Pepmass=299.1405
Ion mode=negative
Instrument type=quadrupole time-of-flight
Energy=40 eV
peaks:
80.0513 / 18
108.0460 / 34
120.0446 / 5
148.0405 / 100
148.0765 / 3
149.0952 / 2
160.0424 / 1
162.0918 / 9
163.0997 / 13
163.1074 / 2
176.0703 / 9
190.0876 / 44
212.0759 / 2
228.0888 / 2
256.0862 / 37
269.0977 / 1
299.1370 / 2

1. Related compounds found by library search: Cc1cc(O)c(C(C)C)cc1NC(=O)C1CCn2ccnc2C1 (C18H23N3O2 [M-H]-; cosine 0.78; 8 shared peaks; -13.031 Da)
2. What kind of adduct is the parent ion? [M-H]-
3. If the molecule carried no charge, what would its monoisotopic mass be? 300.1474
4. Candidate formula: C17H20N2O3
5. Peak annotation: 256.0862 C14H12N2O3-; 190.0876 C11H12NO2-; 148.0405 C8H6NO2-
6. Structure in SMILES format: Cc1cc(O)c(C(C)C)cc1NC(=O)c1ccn(C)c(=O)c1
